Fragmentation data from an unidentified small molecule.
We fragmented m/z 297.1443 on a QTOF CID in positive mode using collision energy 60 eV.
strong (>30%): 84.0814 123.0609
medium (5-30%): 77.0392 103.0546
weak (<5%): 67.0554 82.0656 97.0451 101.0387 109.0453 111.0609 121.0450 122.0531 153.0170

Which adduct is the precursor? [M+H]+
Ion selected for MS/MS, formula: C15H22FN2OS+
Loss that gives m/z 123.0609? C7H14N2OS
Do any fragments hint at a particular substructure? 109.0453 = fluorobenzyl; 84.0814 = tetrahydropyridinium (piperidine type)
Molecular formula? C15H21FN2OS
Annotated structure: CSCc1cc(F)ccc1CNC(=O)C1CCCCN1
